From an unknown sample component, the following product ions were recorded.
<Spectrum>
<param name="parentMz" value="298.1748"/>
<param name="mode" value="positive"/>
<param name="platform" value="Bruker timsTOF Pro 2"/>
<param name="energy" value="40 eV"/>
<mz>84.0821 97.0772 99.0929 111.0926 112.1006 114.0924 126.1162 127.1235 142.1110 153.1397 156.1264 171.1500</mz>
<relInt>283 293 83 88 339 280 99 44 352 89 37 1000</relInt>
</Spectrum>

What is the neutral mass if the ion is [M+H]+? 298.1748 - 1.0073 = 297.1675 Da.
Mass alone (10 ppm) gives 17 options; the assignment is C12H22F3N3O2, error +3.7 ppm, RDBE 2.
The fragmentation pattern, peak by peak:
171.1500 C9H19N2O+, loss of C3H4F3NO
142.1110 C7H14N2O+, loss of C5H9F3NO
126.1162 C7H14N2+, loss of C5H9F3NO2
114.0924 C6H12NO+, loss of C6H11F3N2O
112.1006 C6H12N2+, loss of C6H11F3NO2
97.0772 C5H9N2+, loss of C7H14F3NO2
84.0821 C5H10N+, loss of C7H13F3N2O2
Bond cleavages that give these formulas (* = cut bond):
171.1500 *C(C)N1CCN(CC(C)O)CC1
142.1110 *N1CCN(CC(C)O)CC1
112.1006 *C(C)N1CCN(*)CC1
97.0772 *CN1CCN(*)CC1
The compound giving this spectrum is 2-[4-(2-hydroxypropyl)piperazin-1-yl]-N-(2,2,2-trifluoroethyl)propanamide, C12H22F3N3O2, SMILES CC(O)CN1CCN(C(C)C(=O)NCC(F)(F)F)CC1.
